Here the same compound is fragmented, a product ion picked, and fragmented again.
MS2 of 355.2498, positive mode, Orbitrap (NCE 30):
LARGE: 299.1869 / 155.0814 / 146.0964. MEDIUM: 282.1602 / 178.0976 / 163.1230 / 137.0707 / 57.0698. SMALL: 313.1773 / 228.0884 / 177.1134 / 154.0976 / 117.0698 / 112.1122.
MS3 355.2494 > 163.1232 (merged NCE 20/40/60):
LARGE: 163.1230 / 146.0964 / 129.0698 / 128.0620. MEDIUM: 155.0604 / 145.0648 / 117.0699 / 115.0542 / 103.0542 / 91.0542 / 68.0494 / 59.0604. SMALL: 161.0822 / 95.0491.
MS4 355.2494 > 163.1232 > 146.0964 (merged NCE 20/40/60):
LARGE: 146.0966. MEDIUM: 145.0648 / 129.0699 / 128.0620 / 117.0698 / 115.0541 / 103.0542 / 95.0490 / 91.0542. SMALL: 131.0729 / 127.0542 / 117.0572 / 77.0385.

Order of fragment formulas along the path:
C21H31N4O+ -(C11H16N2O)-> C10H15N2+ -(H3N)-> C10H12N+
Adduct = [M+H]+
Formula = C21H30N4O
Smiles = CC(C)c1cc(C(=O)N2CC(N)C(c3ccccc3)C2)nn1C(C)(C)C
